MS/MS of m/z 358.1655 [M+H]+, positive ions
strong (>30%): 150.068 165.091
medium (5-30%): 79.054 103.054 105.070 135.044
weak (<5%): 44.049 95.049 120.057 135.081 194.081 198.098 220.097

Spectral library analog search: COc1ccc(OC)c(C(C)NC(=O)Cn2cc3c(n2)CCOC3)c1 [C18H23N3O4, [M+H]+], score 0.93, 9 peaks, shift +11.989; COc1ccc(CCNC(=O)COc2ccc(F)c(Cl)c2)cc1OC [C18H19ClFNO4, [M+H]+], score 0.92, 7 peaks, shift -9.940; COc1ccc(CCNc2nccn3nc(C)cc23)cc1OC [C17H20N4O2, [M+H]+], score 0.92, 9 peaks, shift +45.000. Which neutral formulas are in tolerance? C11H25F2N7S2 (+0.4 ppm), C21H27NS2 (-0.8 ppm), C20H23NO5 (+1.7 ppm); 26 CHNOPSFCl formulas within 5 ppm. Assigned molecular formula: C20H23NO5. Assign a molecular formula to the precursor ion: C20H24NO5+. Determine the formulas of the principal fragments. 165.091 C10H13O2+; 150.068 C9H10O2+; 135.081 C9H11O+; 135.044 C8H7O2+; 105.070 C8H9+; 103.054 C8H7+; 79.054 C6H7+; 44.049 C2H6N+. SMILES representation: COc1ccc(OC)c(C(C)NC(=O)CCc2ccc(C(=O)O)cc2)c1. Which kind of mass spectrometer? Orbitrap ID-X. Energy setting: stepped or merged NCE 15/20/60.
